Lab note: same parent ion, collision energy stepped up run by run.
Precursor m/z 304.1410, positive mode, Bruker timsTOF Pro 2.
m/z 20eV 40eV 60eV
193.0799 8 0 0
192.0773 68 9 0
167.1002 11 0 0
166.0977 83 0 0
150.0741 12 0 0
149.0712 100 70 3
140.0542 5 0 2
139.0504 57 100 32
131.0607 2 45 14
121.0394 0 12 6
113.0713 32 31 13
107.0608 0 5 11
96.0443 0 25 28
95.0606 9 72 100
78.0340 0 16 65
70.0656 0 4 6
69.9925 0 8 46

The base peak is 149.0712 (C8H9N2O+) when the collision energy is low and 95.0606 (C5H7N2+) when it is high.
Adduct	[M+H]+
Formula	C14H17N5O3
Smiles	Cc1nc(NC(=O)NCCC(=O)Nc2ccccn2)oc1C
